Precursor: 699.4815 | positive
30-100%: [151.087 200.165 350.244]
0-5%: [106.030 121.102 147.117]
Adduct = [2M+H]+
Neutral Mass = 349.2365
Formula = C19H31N3O3
Groups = amide; alcohol; secondary amine
Name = 5-[({[1-(hydroxymethyl)cyclobutyl](oxan-4-yl)methyl}amino)methyl]-N,N-dimethyl-1H-pyrrole-2-carboxamide
Smiles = CN(C)C(=O)c1ccc(CNC(C2CCOCC2)C2(CO)CCC2)[nH]1
Instrument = Bruker timsTOF Pro 2
Collision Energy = 20/40/60 eV combined
Ccs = 254.9
